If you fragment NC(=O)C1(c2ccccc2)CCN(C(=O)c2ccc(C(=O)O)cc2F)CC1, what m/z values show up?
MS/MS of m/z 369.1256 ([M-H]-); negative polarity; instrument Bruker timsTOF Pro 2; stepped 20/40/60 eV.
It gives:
strong (>30%): 369.1266 [C20H18FN2O4-] 305.1307
medium (5-30%): 326.1228 [C19H17FNO3-] 262.1248 325.1375 [C19H18FN2O2-] 282.1307 [C18H17FNO-]
weak (<5%): 154.0657 [C11H8N-] 156.0822 [C11H10N-]
